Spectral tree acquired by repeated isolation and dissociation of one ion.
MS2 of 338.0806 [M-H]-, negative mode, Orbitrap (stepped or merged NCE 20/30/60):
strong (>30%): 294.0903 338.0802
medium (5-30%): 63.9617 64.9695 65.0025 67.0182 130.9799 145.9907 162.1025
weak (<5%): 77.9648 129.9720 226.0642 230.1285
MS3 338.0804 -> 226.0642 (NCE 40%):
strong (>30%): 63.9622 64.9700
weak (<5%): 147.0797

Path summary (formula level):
C14H16N3O5S- -(C5H4O3)-> C9H12N3O2S-
Composition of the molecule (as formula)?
C14H17N3O5S
Annotated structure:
Cn1cc(C(=O)O)c(C2CCCN(S(=O)(=O)c3ccoc3)C2)n1
